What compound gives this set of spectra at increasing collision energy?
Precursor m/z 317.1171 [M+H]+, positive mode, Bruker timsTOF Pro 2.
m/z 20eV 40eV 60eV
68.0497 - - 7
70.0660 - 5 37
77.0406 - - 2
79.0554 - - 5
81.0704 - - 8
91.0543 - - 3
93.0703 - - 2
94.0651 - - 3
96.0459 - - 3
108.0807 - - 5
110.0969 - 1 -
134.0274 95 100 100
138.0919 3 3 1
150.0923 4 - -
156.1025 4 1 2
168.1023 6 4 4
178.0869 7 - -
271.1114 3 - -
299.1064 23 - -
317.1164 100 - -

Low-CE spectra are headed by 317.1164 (C13H21N2O5S+); high-CE spectra are headed by 134.0274 (C4H8NO2S+).
Q: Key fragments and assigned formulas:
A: 299.1064 C13H19N2O4S+, 134.0274 C4H8NO2S+, 70.0660 C4H8N+
Q: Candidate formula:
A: C13H20N2O5S
Q: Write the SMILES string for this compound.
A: C(=O)(O)C1CN(C(=O)CN2CCCS2(=O)=O)CC1C1CC1
